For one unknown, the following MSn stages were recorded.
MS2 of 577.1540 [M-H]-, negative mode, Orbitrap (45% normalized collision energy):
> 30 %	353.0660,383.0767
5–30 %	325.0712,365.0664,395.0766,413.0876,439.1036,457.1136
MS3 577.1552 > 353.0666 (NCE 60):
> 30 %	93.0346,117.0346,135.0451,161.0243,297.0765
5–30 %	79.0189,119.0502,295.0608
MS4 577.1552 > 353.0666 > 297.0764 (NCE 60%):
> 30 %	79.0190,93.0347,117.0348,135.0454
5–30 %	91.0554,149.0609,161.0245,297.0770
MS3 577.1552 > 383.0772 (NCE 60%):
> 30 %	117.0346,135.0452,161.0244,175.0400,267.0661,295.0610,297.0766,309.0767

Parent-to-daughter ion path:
C27H29O14- -(C8H16O7)-> C19H13O7- -(C2O2)-> C17H13O5-
C27H29O14- -(C7H14O6)-> C20H15O8-
Assigned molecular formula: C27H30O14
Class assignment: Phenylpropanoids and polyketides / Flavonoids
Natural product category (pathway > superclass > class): Shikimates and Phenylpropanoids / Flavonoids / Flavones
Connectivity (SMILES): CC1OC(c2c(O)c(C3OC(CO)C(O)C(O)C3O)c3oc(-c4ccc(O)cc4)cc(=O)c3c2O)C(O)C(O)C1O
Identify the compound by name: Isoviolanthin
Reference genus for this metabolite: Angiopteris
